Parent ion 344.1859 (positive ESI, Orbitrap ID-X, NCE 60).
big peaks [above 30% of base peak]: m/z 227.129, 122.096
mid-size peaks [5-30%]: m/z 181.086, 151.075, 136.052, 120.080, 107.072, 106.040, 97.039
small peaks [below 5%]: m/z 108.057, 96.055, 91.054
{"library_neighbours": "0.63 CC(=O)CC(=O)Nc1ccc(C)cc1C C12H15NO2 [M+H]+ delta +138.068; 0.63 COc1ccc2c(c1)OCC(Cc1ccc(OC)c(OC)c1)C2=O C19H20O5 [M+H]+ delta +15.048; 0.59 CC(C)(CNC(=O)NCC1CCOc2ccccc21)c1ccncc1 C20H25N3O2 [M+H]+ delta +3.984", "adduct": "[M+H]+", "formula": "C21H21N5", "fragments": "122.096 C8H12N+; 120.080 C8H10N+; 107.072 C7H9N+", "smiles": "Cc1ccc(Nc2c(-c3ccc(N(C)C)cc3)nc3ncccn23)cc1", "name": "2-[4-(dimethylamino)phenyl]-N-(4-methylphenyl)imidazo[1,2-a]pyrimidin-3-amine"}
